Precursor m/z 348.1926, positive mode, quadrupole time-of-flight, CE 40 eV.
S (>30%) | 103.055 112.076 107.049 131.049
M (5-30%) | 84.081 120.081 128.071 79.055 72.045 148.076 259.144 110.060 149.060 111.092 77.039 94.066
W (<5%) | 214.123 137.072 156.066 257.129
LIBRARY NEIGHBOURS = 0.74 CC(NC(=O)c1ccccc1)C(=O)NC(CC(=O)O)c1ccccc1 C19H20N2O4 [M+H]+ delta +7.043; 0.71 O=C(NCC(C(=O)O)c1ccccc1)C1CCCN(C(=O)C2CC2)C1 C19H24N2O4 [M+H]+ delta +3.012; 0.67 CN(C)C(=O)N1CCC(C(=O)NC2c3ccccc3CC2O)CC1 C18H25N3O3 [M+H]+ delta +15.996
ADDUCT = [M+H]+
FORMULA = C18H25N3O4
DIAGNOSTIC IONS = 84.081 = tetrahydropyridinium (piperidine type)
RDBE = 8
NAME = 3-{[1-(dimethylcarbamoyl)piperidin-4-yl]formamido}-2-phenylpropanoic acid
SMILES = CN(C)C(=O)N1CCC(C(=O)NCC(C(=O)O)c2ccccc2)CC1
